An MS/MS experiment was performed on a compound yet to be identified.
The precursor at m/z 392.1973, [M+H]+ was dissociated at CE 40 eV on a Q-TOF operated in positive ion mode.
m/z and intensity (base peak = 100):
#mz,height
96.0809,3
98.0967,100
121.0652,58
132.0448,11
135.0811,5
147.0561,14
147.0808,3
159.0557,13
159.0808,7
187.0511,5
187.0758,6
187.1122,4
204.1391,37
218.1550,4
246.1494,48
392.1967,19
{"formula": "C23H25N3O3", "smiles": "COc1ccc(C2CCCCCN2C(=O)Cn2ncc(=O)c3ccccc32)cc1"}
